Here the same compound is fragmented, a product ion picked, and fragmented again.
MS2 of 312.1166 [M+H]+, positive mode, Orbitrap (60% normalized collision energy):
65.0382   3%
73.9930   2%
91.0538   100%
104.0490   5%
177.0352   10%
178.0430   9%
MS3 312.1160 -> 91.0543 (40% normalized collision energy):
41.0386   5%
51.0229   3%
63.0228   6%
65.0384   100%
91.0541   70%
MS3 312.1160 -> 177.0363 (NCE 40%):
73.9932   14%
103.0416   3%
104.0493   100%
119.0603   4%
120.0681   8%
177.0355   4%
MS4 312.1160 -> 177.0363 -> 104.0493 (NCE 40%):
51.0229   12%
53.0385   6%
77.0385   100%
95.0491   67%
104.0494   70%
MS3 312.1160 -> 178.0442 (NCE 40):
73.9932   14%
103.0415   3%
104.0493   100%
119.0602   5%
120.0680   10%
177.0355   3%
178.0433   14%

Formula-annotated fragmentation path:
C17H18N3OS+ -(C10H11N3OS)-> C7H7+
C17H18N3OS+ -(C9H10O)-> C8H8N3S+
FORMULA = C17H17N3OS
SMILES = OCCn1c(SCc2ccccc2)nnc1-c1ccccc1
